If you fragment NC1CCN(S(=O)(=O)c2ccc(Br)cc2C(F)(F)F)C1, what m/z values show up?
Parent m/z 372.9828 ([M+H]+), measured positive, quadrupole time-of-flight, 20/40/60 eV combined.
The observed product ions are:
144.0186; 28% "C7H3F3+" / 191.9387; 7% / 219.9333; 23% / 222.9371; 79% "C7H3BrF3+" / 248.9020; 2% "C7H3BrFO2S+" / 286.8987; 33% "C7H3BrF3O2S+" / 352.9780; 3% "C11H12BrF2N2O2S+" / 355.9558; 36% "C11H10BrF3NO2S+" / 372.9833; 100% "C11H13BrF3N2O2S+"
Ion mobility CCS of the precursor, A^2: 171.1
